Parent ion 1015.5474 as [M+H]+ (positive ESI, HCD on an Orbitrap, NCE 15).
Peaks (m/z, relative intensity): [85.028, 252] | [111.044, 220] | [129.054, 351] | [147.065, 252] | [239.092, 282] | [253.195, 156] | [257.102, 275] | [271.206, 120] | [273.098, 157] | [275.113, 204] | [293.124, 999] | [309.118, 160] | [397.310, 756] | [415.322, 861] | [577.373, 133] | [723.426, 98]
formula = C51H82O20
name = Formosanin C
smiles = CC1CCC2(OC1)OC1CC3C4CC=C5CC(OC6OC(CO)C(OC7OC(C)C(OC8OC(C)C(O)C(O)C8O)C(O)C7O)C(O)C6OC6OC(C)C(O)C(O)C6O)CCC5(C)C4CCC3(C)C1C2C
reported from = Paris polyphylla, Trachycarpus wagnerianus, Trachycarpus fortunei and others
